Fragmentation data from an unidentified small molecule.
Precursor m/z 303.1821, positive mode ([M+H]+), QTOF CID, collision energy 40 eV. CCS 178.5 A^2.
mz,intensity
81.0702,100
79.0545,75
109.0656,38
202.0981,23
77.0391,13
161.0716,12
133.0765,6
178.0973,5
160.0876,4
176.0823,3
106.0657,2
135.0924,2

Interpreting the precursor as [M+H]+ gives M = 303.1821 - 1.0073, i.e. 302.1748 Da.
Formula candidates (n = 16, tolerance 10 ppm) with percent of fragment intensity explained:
C16H22N4O2 +1.8 ppm, 100%
C11H23ClN8 +4.6 ppm, 95%
C14H21F3N4 +9.9 ppm, 94%
Top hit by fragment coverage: C16H22N4O2 [+1.8 ppm, RDBE 8]
Subformula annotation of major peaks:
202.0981 C11H12N3O+, loss of C5H11NO
161.0716 C9H9N2O+, loss of C7H14N2O
133.0765 C8H9N2+, loss of C8H14N2O2
109.0656 C7H9O+, loss of C9H14N4O
81.0702 C6H9+, loss of C10H14N4O2
79.0545 C6H7+, loss of C10H16N4O2
77.0391 C6H5+, loss of C10H18N4O2
Substructure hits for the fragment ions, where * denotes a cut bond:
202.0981 *C#CC(=O)N1CCCCC1c1[nH]ncc1*
109.0656 *C(=O)C#CC(C)(C)C
81.0702 *C#CC(C)(C)C
79.0545 *C#CC(C)(C)C
Solution: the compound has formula C16H22N4O2 and SMILES CC(C)(C)C#CC(=O)N1CCCCC1c1[nH]ncc1C(N)=O.
